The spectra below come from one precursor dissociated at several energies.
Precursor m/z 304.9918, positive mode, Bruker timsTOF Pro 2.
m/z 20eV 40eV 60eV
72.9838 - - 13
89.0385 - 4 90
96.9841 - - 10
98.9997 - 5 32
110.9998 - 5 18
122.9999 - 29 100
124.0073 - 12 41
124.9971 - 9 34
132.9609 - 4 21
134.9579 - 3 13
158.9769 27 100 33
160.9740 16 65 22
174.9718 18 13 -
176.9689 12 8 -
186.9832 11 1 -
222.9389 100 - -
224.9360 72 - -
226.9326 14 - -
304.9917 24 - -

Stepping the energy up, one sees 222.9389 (C7H5Cl2O2S+) lose its lead to 122.9999 (C7H4Cl+).
adduct	[M+H]+
formula	C11H10Cl2N2O2S
name	1-(2,4-dichloro-3-methylbenzenesulfonyl)-3-methyl-1H-pyrazole
smiles	Cc1ccn(S(=O)(=O)c2ccc(Cl)c(C)c2Cl)n1
